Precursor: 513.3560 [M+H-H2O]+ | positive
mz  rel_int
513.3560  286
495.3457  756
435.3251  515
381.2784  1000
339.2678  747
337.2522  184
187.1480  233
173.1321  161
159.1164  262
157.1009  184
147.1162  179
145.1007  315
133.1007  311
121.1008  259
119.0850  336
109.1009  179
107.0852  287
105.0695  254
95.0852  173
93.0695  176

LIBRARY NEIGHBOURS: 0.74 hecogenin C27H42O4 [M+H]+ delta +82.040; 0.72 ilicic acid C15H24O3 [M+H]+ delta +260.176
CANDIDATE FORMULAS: C32H50O6 (-2.7 ppm), C25H50ClF3N4O2 (+3.5 ppm), C23H52F2N6OS2 (-3.6 ppm), C27H53F3O4S (-4.5 ppm); 56 CHNOPSFCl formulas within 5 ppm
FORMULA: C32H50O6
FRAGMENTS: 495.3457 C32H47O4+, 381.2784 C26H37O2+, 339.2678 C24H35O+
CLASS: Lipids and lipid-like molecules > Prenol lipids
SMILES: CC(=O)OC(C1CC(C)C2=C3CC(O)C4C5(C)CCC(=O)C(C)(C)C5CCC4(C)C3(C)CC2O1)C(C)(C)O
NAME: Alisol F 24-acetate
REPORTED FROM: Phellodendron amurense
INSTRUMENT: Orbitrap ID-X, MSn scans merged into one pseudo-MS2
COLLISION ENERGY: stepped or merged NCE 15/20/40/60
